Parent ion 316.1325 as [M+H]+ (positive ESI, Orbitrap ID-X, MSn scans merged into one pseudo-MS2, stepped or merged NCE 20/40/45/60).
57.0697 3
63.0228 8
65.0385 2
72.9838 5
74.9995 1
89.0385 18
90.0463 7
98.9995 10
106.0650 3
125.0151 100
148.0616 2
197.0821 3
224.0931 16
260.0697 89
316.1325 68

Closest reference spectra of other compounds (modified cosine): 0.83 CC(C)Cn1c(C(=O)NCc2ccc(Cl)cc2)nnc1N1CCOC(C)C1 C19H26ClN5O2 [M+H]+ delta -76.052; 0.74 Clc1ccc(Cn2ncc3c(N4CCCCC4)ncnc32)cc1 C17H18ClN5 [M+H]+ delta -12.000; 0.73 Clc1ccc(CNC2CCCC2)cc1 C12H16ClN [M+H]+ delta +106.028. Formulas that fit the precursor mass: C16H18ClN5 (+0.5 ppm), C16H17F4NO (+1.9 ppm), C13H19ClFN5O (-3.1 ppm), C14H17N7S (-4.4 ppm); 20 CHNOPSFCl formulas within 5 ppm. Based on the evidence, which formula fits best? C16H18ClN5. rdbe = 10. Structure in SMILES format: CCC(C)Nc1ncnc2c1cnn2Cc1ccc(Cl)cc1.
